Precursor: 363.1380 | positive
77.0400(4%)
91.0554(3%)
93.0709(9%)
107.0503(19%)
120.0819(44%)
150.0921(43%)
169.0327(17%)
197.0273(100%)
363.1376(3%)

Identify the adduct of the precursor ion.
[M+H]+
Which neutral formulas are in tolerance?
C18H22N2O4S (+1.9 ppm), C9H27N6O3PS2 (-4.5 ppm), C11H23FN2O10 (-8.1 ppm), C10H23FN4O7S (+9.9 ppm); 105 CHNOPSFCl formulas within 10 ppm
Best-fit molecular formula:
C18H22N2O4S
Structure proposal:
COc1c(C)cnc(CNC(=O)c2cc(S(C)(=O)=O)ccc2C)c1C
Instrument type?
Bruker timsTOF Pro 2
Which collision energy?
40 eV
Collision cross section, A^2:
193.4
